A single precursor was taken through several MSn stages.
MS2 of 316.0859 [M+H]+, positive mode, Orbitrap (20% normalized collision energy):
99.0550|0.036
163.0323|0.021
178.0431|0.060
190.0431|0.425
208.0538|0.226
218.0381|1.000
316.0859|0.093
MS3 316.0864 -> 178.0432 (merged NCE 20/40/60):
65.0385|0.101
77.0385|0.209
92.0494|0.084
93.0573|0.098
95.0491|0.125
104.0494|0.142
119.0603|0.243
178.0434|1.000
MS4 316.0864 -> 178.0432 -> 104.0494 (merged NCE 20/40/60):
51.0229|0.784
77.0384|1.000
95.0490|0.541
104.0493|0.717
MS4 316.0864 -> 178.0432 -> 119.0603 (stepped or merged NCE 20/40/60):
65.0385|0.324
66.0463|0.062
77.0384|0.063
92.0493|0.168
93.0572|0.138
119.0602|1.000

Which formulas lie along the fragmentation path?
C14H14N5O2S+ -(C6H6N2O2)-> C8H8N3S+ -(CHNS)-> C7H7N2+
Molecular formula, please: C14H13N5O2S. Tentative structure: Cc1cc(NC(=O)CSc2ncnn2-c2ccccc2)no1. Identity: N-(5-methyl-3-isoxazolyl)-2-[(1-phenyl-1H-1,2,4-triazol-5-yl)sulfanyl]acetamide.
